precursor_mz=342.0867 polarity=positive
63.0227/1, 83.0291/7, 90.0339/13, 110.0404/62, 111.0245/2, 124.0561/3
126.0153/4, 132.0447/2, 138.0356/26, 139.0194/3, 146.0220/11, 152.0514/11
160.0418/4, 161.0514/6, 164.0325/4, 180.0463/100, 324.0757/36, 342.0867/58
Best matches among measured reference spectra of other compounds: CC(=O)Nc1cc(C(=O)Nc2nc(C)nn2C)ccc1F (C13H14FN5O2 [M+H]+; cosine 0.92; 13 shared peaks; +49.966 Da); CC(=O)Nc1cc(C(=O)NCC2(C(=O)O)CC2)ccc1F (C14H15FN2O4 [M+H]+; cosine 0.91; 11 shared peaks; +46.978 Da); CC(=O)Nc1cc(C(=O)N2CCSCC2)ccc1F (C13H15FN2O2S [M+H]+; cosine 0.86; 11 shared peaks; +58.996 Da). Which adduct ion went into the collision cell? [M+H]+. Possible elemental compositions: C8H11F4N9S (0.0 ppm), C15H11F4N3O2 (+2.0 ppm), C16H15N5S2 (+7.4 ppm); 93 CHNOPSFCl formulas within 10 ppm. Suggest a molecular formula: C15H11F4N3O2. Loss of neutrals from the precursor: H2O (water) to 324.0757. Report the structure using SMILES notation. CC(=O)Nc1cc(C(=O)Nc2cccc(C(F)(F)F)n2)ccc1F. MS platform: Bruker timsTOF Pro 2. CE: stepped 20/40/60 eV. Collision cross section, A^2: 172.3.
